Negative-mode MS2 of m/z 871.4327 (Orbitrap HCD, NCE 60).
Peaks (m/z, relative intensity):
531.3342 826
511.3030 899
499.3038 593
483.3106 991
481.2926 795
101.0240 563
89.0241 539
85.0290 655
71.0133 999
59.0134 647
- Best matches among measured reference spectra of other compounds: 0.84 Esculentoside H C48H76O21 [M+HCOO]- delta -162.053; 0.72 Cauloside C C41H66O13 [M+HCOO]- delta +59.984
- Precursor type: [M+HCOO]-
- Exact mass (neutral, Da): 826.4351
- Elemental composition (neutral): C42H66O16
- Assign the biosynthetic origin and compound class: Terpenoids / Triterpenoids / Oleanane triterpenoids
- Detected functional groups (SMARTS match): carboxylic acid, ester, alcohol, methoxy, glycoside
- Structure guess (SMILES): COC(=O)C1(C)CCC2(C(=O)O)CCC3(C)C(=CCC4C5(C)CC(O)C(OC6OCC(OC7OC(CO)C(O)C(O)C7O)C(O)C6O)C(C)(CO)C5CCC43C)C2C1
- Proposed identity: Esculentoside A
- Occurrence, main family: Phytolaccaceae
